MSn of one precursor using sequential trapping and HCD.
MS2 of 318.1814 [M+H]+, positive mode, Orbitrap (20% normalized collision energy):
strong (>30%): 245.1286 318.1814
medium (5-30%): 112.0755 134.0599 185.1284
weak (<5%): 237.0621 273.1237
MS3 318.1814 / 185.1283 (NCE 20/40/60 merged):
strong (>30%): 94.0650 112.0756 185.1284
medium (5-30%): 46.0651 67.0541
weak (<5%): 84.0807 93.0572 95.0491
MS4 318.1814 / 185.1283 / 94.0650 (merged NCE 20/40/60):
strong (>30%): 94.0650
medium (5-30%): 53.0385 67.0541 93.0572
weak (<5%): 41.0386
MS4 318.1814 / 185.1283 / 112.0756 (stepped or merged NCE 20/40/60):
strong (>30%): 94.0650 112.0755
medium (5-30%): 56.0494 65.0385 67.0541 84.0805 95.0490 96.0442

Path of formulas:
C17H24N3O3+, minus C8H7NO gives C9H17N2O2+, minus C3H9NO2 gives C6H8N+
C17H24N3O3+, minus C8H7NO gives C9H17N2O2+, minus C3H7NO gives C6H10NO+
{"formula": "C17H23N3O3", "smiles": "CN(C)C(=O)C1CC2OCCC2N1C(=O)CCc1cccnc1"}
